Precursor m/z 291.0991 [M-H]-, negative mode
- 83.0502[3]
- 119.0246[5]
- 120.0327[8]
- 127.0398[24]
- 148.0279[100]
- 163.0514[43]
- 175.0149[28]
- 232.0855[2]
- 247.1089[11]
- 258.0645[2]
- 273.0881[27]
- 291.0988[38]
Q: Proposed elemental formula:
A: C14H16N2O5
Q: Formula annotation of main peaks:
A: 273.0881 C14H13N2O4-; 247.1089 C13H15N2O3-; 175.0149 C8H3N2O3-; 163.0514 C8H7N2O2-; 148.0279 C7H4N2O2-; 127.0398 C6H7O3-; 120.0327 C6H4N2O-; 119.0246 C6H3N2O-
Q: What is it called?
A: 2,2-dimethyl-3-[(3-methyl-2-oxo-2,3-dihydro-1,3-benzoxazol-6-yl)carbamoyl]propanoic acid
Q: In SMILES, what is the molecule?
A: Cn1c(=O)oc2cc(NC(=O)CC(C)(C)C(=O)O)ccc21
Q: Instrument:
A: Bruker timsTOF Pro 2
Q: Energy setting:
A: stepped 20/40/60 eV
Q: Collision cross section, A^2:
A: 170.5
